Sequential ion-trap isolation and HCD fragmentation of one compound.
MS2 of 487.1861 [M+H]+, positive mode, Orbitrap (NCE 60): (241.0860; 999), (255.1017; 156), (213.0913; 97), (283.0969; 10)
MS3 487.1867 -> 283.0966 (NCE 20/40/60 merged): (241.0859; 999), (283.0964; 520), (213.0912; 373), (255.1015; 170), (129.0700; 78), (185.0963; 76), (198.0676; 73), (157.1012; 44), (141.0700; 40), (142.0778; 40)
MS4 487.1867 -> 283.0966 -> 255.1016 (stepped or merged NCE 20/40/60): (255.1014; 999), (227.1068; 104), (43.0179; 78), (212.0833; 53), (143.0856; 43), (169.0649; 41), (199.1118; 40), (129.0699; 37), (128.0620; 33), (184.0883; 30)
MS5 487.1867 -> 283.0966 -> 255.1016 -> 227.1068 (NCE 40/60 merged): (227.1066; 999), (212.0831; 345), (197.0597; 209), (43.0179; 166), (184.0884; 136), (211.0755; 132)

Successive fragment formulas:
C28H27N2O6+ -(C11H12N2O2)-> C17H15O4+ -(CO)-> C16H15O3+ -(CO)-> C15H15O2+
Question: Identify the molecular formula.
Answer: C28H26N2O6
Question: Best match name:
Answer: EiM07-28450
Question: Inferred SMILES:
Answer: Cc1oc2cc3oc(=O)c(CCC(=O)NC(Cc4c[nH]c5ccccc45)C(=O)O)c(C)c3cc2c1C
